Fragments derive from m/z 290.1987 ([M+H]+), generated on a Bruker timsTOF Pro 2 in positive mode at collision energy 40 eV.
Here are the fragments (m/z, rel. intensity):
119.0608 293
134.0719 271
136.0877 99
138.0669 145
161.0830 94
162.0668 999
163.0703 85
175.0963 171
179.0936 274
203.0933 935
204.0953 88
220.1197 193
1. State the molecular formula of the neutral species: C15H23N5O
2. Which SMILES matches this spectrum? CCC(CC)NC(=O)c1c(C)nn(C)c1-n1ccnc1C
